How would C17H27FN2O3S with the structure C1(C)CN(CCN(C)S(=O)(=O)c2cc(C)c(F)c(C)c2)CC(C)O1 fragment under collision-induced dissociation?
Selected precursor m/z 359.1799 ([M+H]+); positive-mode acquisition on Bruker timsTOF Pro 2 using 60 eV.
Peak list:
mzs <- c(70.0657, 77.0392, 84.0814, 96.0813, 97.0453, 98.0969, 103.0547, 110.0971, 123.0608, 128.1075, 142.1233, 151.0669)
intensities <- c(8, 20, 15, 4, 5, 4, 36, 5, 100, 23, 11, 7)
assignment <- c("C4H8N+", NA, "C5H10N+", "C6H10N+", NA, "C6H12N+", "C8H7+", "C7H12N+", "C8H8F+", "C7H14NO+", "C8H16NO+", NA)
